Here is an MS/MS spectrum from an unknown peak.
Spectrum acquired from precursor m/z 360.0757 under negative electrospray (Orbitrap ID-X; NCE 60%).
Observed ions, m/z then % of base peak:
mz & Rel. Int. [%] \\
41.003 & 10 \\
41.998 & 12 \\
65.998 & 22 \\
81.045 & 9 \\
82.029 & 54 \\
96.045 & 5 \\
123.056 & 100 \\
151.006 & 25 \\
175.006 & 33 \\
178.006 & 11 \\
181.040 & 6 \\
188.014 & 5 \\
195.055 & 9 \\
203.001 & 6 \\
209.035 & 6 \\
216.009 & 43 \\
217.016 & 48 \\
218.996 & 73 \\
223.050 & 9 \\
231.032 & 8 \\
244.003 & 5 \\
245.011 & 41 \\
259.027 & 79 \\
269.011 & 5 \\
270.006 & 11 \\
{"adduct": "[M-H]-", "formula": "C17H16ClN3O4", "smiles": "O(C)C(=O)c1c(NCc2c(C)noc2C)c2cccc(Cl)c2[nH]c1=O"}
